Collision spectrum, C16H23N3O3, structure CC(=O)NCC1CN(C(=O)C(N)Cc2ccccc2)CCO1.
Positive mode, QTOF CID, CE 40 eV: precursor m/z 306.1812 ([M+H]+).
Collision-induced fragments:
(93.070 3) [C7H9+]
(100.076 42) [C5H10NO+]
(103.055 17) [C8H7+]
(117.103 8) [C5H13N2O+]
(120.081 100) [C8H10N+]
(159.114 21) [C7H15N2O2+]
